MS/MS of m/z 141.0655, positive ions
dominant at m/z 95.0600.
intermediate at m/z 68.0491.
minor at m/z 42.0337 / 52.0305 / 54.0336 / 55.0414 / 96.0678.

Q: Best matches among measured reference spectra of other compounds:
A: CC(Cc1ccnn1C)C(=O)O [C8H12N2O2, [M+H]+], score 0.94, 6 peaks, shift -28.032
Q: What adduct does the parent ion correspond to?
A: [M+H]+
Q: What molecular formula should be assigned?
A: C6H8N2O2
Q: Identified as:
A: 2-(1-methyl-1H-pyrazol-5-yl)acetic acid
Q: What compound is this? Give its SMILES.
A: Cn1nccc1CC(=O)O
Q: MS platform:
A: Orbitrap ID-X
Q: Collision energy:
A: 60% (normalized)
